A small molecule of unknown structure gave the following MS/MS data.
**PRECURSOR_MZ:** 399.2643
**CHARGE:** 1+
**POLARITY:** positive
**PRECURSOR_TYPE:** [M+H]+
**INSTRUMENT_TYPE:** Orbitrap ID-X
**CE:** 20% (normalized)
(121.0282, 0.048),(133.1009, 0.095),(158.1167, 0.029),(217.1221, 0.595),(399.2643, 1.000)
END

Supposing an [M+H]+ ion, M works out to 399.2643 - 1.0073 = 398.2570 Da.
At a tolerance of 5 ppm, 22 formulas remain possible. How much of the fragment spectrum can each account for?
C24H34N2O3 +0.2 ppm, 100%
C18H35N6O2P +2.8 ppm, 100%
C17H31FN8O2 +4.1 ppm, 100%
Parsimony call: C24H34N2O3 (+0.2 ppm, RDBE 9) beats C18H35N6O2P, which covers the fragments equally but needs more heteroatom kinds.
How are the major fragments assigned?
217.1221 C14H17O2+, loss of C10H18N2O
133.1009 C10H13+, loss of C14H22N2O3
121.0282 C7H5O2+, loss of C17H30N2O
Matched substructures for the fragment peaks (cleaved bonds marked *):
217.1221 *C(=O)c1ccc(OCC2CCCCC2)cc1
121.0282 *Oc1ccc(C(*)=O)cc1
Taken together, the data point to O=C(c1ccc(OCC2CCCCC2)cc1)N1CC2(CCNCC2)C2COCC21 (C24H34N2O3).
Remember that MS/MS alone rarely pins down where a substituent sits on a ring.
